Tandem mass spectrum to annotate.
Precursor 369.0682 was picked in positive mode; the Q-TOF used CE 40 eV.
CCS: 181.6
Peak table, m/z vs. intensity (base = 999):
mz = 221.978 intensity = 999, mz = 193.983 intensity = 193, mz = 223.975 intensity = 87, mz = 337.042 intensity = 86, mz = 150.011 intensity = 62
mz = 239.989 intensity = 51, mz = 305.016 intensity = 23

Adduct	[M+H]+
Neutral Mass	368.0598
Fragments	337.042 C15H14ClN2O3S+; 221.978 C10H5ClNOS+; 193.983 C9H5ClNS+
Neutral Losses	CH4O (methanol) to 337.042
Formula	C16H17ClN2O4S
Smiles	COCCN(CC(=O)OC)C(=O)c1csc(-c2ccc(Cl)cc2)n1
